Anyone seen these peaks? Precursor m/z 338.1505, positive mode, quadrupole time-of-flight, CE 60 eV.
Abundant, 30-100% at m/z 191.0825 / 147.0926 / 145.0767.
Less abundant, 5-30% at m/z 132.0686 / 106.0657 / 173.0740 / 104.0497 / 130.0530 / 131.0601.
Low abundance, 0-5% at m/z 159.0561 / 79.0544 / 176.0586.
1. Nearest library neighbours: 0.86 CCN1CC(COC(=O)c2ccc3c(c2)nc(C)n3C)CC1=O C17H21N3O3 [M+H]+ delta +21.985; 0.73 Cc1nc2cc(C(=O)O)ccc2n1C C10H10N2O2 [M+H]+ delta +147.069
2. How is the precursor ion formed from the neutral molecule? [M+H]+
3. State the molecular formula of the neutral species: C19H19N3O3
4. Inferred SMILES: Cc1nc2cc(C(=O)OCC(=O)NCc3ccccc3)ccc2n1C
5. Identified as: (benzylcarbamoyl)methyl 1,2-dimethyl-1H-1,3-benzodiazole-5-carboxylate
